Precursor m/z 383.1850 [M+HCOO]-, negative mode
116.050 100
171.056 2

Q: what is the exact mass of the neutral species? 338.1855. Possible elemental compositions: C14H30N2O5S (-2.2 ppm), C18H22N6O (+3.8 ppm), C14H28ClFN4O2 (-5.0 ppm), C16H32FO2PS (+6.9 ppm); 34 CHNOPSFCl formulas within 10 ppm. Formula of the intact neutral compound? C18H22N6O. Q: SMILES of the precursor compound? N#Cc1cccc(CCNC(=O)N2CCCC(Cn3ccnn3)C2)c1. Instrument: Bruker timsTOF Pro 2. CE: 40 eV. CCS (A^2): 189.8.
